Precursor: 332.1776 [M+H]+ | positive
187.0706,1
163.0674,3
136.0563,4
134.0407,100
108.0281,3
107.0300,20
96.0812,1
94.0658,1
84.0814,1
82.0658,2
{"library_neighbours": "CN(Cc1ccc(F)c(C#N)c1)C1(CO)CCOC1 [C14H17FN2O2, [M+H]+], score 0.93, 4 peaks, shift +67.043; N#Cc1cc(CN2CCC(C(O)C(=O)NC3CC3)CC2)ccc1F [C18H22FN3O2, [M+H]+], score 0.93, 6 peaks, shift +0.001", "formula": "C18H22FN3O2", "fragments": "136.0563 C8H7FN+; 134.0407 C8H5FN+; 107.0300 C7H4F+", "smiles": "N#Cc1cc(F)ccc1CN1CCC(C(O)C(=O)NC2CC2)CC1", "instrument": "Bruker timsTOF Pro 2", "collision_energy": "60 eV", "ccs": "175.7"}
